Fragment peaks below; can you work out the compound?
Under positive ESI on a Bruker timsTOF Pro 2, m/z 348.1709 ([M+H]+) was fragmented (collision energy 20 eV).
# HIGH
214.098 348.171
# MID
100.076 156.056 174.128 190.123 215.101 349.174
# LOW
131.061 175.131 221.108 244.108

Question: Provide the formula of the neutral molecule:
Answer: C21H21N3O2
Question: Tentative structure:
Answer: CC1COC(c2ccccc2)C(C)N1C(=O)c1cnc2ccccc2n1
